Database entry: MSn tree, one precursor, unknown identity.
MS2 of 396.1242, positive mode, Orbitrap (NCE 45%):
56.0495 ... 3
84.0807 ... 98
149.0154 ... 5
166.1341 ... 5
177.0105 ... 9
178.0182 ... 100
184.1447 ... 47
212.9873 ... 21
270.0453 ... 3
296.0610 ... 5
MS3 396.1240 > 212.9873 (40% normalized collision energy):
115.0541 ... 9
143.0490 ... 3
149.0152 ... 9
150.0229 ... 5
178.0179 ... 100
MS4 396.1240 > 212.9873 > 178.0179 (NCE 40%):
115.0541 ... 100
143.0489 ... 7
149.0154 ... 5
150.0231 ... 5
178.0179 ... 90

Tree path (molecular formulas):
C19H24Cl2N3O2+ -(C9H17N3O)-> C10H7Cl2O+ -(Cl)-> C10H7ClO+
Question: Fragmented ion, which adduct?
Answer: [M+H]+
Question: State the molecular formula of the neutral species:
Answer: C19H23Cl2N3O2
Question: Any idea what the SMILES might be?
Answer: O=C(C1CC1c1ccc(Cl)cc1Cl)N1CCCC(N2CCNCC2=O)C1
